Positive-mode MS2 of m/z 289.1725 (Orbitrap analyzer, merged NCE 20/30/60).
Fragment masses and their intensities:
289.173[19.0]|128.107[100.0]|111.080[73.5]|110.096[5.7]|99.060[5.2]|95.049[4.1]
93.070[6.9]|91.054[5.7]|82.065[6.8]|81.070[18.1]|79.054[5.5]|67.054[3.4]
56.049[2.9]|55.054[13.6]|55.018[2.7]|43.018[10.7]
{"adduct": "[M+H]+", "neutral_mass": "288.1649", "precursor_ion": "C14H23F2N2O2+", "formula": "C14H22F2N2O2", "groups": "urea", "smiles": "O=C(NC1CCC(F)(F)CC1)NC1CC12CCOCC2", "name": "1-(4,4-difluorocyclohexyl)-3-{6-oxaspiro[2.5]octan-1-yl}urea"}
